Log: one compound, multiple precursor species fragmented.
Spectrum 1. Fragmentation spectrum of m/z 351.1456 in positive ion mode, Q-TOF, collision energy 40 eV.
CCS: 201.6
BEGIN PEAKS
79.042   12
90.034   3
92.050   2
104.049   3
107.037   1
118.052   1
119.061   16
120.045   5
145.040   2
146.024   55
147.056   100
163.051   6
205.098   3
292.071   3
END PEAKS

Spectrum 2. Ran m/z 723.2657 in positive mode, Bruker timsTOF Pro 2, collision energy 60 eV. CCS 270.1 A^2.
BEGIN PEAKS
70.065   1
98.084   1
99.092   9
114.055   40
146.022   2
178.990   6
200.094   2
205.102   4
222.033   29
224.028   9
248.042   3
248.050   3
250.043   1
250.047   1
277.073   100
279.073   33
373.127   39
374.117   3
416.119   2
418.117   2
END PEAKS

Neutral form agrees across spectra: 350.1383 from 351.1456 as [M+H]+, 350.1382 from 723.2657 as [2M+Na]+.
Formula: C19H18N4O3
Fragments: from the [2M+Na]+ precursor, 373.127 C19H18N4NaO3+
Smiles: CCCNC(=O)c1ccccc1NC(=O)c1cc(-c2ccncc2)on1
Name: N-[2-(propylcarbamoyl)phenyl]-5-(pyridin-4-yl)-1,2-oxazole-3-carboxamide
